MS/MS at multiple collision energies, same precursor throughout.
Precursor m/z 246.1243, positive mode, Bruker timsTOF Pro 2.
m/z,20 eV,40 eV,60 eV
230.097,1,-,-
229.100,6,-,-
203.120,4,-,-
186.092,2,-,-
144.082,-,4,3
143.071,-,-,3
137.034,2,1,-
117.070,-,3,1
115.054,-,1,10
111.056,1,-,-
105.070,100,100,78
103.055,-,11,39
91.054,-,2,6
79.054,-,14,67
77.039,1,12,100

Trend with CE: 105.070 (C8H9+) dominant early, 77.039 (C6H5+) dominant late.
Q: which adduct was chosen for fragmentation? [M+H]+. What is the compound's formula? C13H15N3O2. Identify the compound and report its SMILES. Cc1ccc(CNC(=O)Nc2cc(C)on2)cc1.
